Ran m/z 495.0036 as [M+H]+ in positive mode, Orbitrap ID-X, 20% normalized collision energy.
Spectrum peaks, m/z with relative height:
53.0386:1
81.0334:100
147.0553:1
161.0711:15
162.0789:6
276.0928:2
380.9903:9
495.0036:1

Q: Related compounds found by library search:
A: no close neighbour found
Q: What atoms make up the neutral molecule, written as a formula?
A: C20H19BrN2O4S2
Q: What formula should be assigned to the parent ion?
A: C20H20BrN2O4S2+
Q: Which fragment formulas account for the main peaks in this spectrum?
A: 380.9903 C15H14BrN2O3S+; 162.0789 C9H10N2O+; 161.0711 C9H9N2O+; 81.0334 C5H5O+
Q: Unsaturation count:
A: 12
Q: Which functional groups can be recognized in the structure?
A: methoxy, sulfonamide, thioether, benzene ring, furan, aryl bromide
Q: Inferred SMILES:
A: COc1ccc(C=NNS(=O)(=O)c2ccc(Br)cc2)cc1CSCc1ccco1
